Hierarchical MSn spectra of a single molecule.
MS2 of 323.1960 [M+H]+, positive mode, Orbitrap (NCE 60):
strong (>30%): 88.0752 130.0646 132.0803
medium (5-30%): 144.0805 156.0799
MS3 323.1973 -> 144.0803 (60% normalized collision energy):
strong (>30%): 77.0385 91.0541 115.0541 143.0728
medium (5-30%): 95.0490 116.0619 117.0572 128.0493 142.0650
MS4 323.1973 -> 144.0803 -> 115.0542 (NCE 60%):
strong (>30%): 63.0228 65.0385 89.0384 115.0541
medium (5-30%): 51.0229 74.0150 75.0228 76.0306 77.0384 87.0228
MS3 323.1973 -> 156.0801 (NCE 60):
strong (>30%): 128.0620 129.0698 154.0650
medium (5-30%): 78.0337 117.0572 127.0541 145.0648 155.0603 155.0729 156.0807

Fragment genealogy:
C17H27N2O4+ -(C7H17NO4)-> C10H10N+ -(CH3N)-> C9H7+
C17H27N2O4+ -(C6H17NO4)-> C11H10N+
Question: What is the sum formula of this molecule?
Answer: C17H26N2O4
Question: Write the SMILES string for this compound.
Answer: COCC(O)CN(CCO)CC(O)Cn1ccc2ccccc21
Question: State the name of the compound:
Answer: 1-[(2-HYDROXY-3-METHOXYPROPYL)(2-HYDROXYETHYL)AMINO]-3-(1H-INDOL-1-YL)PROPAN-2-OL
